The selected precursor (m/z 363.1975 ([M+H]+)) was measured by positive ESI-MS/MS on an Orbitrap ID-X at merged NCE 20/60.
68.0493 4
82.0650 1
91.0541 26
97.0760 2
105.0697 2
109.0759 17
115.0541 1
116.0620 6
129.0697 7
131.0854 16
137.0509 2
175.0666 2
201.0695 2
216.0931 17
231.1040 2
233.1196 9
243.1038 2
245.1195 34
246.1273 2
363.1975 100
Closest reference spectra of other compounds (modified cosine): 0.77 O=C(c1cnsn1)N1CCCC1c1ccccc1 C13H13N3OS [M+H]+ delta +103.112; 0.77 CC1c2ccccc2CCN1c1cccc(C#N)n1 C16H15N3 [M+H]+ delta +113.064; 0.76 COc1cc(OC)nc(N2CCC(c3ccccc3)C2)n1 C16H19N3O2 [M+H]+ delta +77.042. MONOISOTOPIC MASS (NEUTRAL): 362.1907. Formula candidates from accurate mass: C22H23FN4 (-1.2 ppm), C16H31ClN4OS (-1.3 ppm), C21H27FO4 (+2.4 ppm), C11H28F2N6O3S (-2.6 ppm), C9H22F4N10O (-3.3 ppm); 25 CHNOPSFCl formulas within 5 ppm. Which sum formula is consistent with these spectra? C22H23FN4. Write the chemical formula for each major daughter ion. 245.1195 C13H14FN4+, 216.0931 C12H11FN3+, 91.0541 C7H7+. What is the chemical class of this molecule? Organoheterocyclic compounds / Tetrahydroisoquinolines. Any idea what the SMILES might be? Cc1nc(Nc2ccc(F)cc2)nc(N2CCc3ccccc3C2C)c1C. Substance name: Revaprazan.
